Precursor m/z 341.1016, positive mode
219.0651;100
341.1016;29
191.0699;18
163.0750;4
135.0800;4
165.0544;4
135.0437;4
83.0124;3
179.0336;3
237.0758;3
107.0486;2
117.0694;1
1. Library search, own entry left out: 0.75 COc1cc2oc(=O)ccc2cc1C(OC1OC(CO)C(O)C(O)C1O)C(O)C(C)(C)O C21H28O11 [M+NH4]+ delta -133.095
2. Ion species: [M+H]+
3. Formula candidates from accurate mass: C15H20F4S2 (+0.2 ppm), C13H17FN6S2 (+0.9 ppm), C19H16O6 (-1.1 ppm), C8H9F5N10 (+3.4 ppm); 46 CHNOPSFCl formulas within 5 ppm
4. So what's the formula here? C19H16O6
5. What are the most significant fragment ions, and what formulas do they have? 219.0651 C12H11O4+, 191.0699 C11H11O3+, 165.0544 C9H9O3+, 163.0750 C10H11O2+, 135.0437 C8H7O2+
6. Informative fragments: 135.0437 = methylenedioxybenzyl or methoxybenzoyl
7. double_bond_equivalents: 12
8. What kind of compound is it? Phenylpropanoids and polyketides > Homoisoflavonoids
9. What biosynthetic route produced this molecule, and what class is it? Polyketides > Chromanes
10. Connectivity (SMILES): c1(O)c(C)c(O)c2c(=O)c(Cc3ccc4c(c3)OCO4)coc2c1C
11. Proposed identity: Methylophiopogonone A
12. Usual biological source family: Asparagaceae
13. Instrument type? Orbitrap ID-X
14. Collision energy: stepped or merged NCE 20/30/60
